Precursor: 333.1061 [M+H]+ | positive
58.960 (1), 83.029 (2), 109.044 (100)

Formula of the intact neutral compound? C17H17FN2O2S. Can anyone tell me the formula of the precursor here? C17H18FN2O2S+. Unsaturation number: 10. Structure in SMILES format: CCCS(=O)(=O)c1nc2ccccc2n1Cc1ccccc1F. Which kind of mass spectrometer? Orbitrap ID-X. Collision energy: NCE 60%.
